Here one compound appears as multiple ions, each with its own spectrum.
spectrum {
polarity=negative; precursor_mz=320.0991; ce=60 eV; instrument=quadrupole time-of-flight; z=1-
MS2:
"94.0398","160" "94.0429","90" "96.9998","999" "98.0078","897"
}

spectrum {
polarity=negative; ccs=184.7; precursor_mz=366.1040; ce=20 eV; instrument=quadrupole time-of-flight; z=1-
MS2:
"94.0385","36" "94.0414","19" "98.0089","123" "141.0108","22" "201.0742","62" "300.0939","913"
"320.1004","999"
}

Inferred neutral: 321.1064 from 320.0991 as [M-H]-; 321.1058 from 366.1040 as [M+HCOO]-
FORMULA	C14H16FN5OS
FRAGMENTS	from the [M+HCOO]- precursor, 320.1004 C14H15FN5OS-
SMILES	c1(NC(=O)NCC2CC(F)CN2c2cccnn2)ccsc1
